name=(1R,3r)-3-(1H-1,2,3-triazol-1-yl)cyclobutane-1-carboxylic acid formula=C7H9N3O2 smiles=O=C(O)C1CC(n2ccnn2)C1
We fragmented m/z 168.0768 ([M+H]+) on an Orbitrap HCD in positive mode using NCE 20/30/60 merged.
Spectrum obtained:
Peak	m/z	RelativeIntensity
1	43.0177	79
2	53.0384	50
3	70.0397	100
4	71.0489	41
5	81.0332	44
6	99.0439	46
7	150.0662	45
8	168.0770	73
